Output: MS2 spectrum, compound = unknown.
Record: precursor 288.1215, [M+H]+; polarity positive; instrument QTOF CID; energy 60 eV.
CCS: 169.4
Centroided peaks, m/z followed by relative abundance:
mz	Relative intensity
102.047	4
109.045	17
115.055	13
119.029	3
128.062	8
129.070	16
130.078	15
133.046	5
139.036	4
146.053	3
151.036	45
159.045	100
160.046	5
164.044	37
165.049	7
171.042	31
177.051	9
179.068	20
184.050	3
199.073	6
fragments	171.042 C9H6F3+; 129.070 C10H9+; 109.045 C7H6F+
formula	C14H16F3NO2
smiles	O=C(O)CN1CCC(c2ccc(C(F)(F)F)cc2)CC1
